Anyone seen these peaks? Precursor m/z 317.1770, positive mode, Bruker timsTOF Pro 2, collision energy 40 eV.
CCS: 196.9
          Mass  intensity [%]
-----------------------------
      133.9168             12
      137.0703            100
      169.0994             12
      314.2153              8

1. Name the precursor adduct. [M+H]+
2. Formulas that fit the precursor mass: C17H21FN4O (-0.7 ppm), C14H22F2N4O2 (-4.3 ppm), C16H26ClFN2O (-6.5 ppm), C17H26F2OS (+7.8 ppm); 26 CHNOPSFCl formulas within 10 ppm
3. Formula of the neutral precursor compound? C17H21FN4O
4. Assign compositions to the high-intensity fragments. 137.0703 C7H9N2O+
5. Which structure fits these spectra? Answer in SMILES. C1C(N)C(c2cccc(F)c2)CN1C(=O)c1c(C)nn(C)c1C
6. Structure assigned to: rac-(3R,4S)-4-(3-fluorophenyl)-1-(1,3,5-trimethyl-1H-pyrazole-4-carbonyl)pyrrolidin-3-amine
